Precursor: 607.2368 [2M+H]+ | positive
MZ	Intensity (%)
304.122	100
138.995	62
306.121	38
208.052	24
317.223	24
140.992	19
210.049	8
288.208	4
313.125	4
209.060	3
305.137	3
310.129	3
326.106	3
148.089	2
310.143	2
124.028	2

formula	C16H18ClN3O
fragments	304.122 C16H19ClN3O+; 208.052 C11H11ClNO+; 138.995 C7H4ClO+
smiles	Cc1n[nH]c(C)c1C1CCCN1C(=O)c1ccccc1Cl
instrument	Bruker timsTOF Pro 2
collision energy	20/40/60 eV combined
ccs	235.7
